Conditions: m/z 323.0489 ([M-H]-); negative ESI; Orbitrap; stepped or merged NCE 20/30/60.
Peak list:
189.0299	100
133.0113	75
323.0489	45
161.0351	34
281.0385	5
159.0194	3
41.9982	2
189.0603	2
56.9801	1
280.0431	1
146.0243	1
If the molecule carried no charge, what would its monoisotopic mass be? 324.0569
What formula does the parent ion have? C17H11N2O3S-
Neutral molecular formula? C17H12N2O3S
Structure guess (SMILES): O=C1COc2ccc(NC(=O)c3cc4ccccc4s3)cc2N1
